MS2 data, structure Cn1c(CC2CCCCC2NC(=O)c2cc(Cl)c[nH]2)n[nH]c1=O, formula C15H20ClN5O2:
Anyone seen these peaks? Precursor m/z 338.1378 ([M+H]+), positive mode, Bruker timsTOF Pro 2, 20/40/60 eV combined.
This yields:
{"ions": {"79.055": [6, "C6H7+"], "81.070": [30, "C6H9+"], "112.051": [24, "C4H6N3O+"], "113.059": 10, "114.067": [8, "C4H8N3O+"], "126.066": [2, "C5H8N3O+"], "127.991": [10, "C5H3ClNO+"], "194.129": [100, "C10H16N3O+"], "211.157": [44, "C10H19N4O+"], "237.135": [27, "C11H17N4O2+"], "338.139": [31, "C15H21ClN5O2+"]}}
Collision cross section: 184.6
